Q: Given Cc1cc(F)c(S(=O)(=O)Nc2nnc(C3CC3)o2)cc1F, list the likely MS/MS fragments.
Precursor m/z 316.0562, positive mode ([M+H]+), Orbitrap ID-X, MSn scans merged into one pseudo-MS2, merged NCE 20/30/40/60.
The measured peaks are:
Mz = 57.0135, rel = 0.12
Mz = 75.0229, rel = 0.20
Mz = 77.0196, rel = 0.08
Mz = 81.0134, rel = 0.06
Mz = 101.0196, rel = 0.52
Mz = 107.0290, rel = 0.35, id = C7H4F+
Mz = 113.0396, rel = 0.12
Mz = 115.0352, rel = 0.25, id = C6H5F2+
Mz = 123.0352, rel = 0.10
Mz = 124.0504, rel = 0.06, id = C5H6N3O+
Mz = 125.0582, rel = 0.08, id = C5H7N3O+
Mz = 127.0352, rel = 1.00, id = C7H5F2+
Mz = 143.0302, rel = 0.43
Mz = 155.0414, rel = 0.55
Mz = 190.9972, rel = 0.70, id = C7H5F2O2S+
Mz = 316.0560, rel = 0.23, id = C12H12F2N3O3S+
